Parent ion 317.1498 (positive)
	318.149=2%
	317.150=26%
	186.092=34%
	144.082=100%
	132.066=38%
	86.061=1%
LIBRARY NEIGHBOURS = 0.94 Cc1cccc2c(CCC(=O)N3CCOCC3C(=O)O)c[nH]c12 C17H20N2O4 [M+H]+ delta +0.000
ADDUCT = [M+H]+
FORMULA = C17H20N2O4
GROUPS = carboxylic acid, amide, benzene ring, indole, morpholine
SMILES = Cc1cccc2c(CCC(=O)N3CCOC(C(=O)O)C3)c[nH]c12
INSTRUMENT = Bruker timsTOF Pro 2
COLLISION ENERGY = 20 eV
CCS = 165.4
